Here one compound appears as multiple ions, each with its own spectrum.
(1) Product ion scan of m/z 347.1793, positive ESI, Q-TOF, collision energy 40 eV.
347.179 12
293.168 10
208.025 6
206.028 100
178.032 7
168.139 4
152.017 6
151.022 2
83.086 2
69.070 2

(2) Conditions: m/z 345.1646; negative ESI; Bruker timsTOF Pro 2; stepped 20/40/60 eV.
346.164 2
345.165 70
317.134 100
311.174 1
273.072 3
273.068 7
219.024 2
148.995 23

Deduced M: 346.1720 from 347.1793 as [M+H]+; 346.1719 from 345.1646 as [M-H]-.
formula	C19H26N2O2S
fragments	from the [M+H]+ precursor, 293.168 C16H25N2OS+; 206.028 C10H8NO2S+; 178.032 C9H8NOS+; 168.139 C10H18NO+; 152.017 C7H6NOS+
smiles	CCCC1CCCN(C(=O)c2ccc3c(c2)NC(=O)CCS3)CC1
